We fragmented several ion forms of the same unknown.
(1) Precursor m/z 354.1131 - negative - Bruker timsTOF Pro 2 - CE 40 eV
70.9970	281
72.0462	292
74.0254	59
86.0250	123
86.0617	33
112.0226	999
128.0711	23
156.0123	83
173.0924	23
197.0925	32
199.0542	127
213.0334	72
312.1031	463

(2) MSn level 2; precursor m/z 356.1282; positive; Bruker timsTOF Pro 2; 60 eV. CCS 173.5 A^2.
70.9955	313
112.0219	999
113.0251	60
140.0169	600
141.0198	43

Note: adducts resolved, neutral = 355.1204 from 354.1131 as [M-H]-, 355.1209 from 356.1282 as [M+H]+.
{"formula": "C15H21N3O5S", "fragments": "from the [M+H]+ precursor, 140.0169 C6H6NOS+, 112.0219 C5H6NS+", "smiles": "CC(=O)N(CC(=O)O)CC1CN(C(=O)c2sc(C)nc2C)CCO1"}
